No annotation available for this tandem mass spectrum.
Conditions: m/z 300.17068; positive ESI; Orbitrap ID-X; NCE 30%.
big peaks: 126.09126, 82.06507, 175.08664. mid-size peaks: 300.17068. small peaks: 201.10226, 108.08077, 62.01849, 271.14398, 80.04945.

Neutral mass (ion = [M+H]+): 300.17068 - 1.0073 = 299.1634 Da.
Within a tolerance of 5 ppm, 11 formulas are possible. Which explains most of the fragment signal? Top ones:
C17H21N3O2 +0.1 ppm, 99%
C8H23FN7O2P -0.3 ppm, 98%
C14H22FN3O3 -3.7 ppm, 79%
C12H21F4N3O +4.4 ppm, 77%
The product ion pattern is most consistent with C17H21N3O2 (mass error +0.1 ppm, RDBE 9).
MS2 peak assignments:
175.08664 C10H11N2O+, loss of C7H11NO
126.09126 C7H12NO+, loss of C10H10N2O
82.06507 C5H8N+, loss of C12H14N2O2
Output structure Cc1ncc(-c2ccc(NC(=O)CCC3CCNC3)cc2)o1, formula C17H21N3O2.
